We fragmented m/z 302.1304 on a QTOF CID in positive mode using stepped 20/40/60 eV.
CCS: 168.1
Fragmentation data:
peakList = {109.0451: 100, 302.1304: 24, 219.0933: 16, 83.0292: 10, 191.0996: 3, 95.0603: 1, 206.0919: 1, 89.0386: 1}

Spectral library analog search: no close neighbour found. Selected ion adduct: [M+H]+. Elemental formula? C16H16FN3O2. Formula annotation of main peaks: 219.0933 C12H12FN2O+, 109.0451 C7H6F+. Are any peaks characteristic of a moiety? 109.0451 = fluorobenzyl. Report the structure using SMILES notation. C#CCN(Cc1ccc(F)cc1)C(=O)NCc1cc(C)on1.
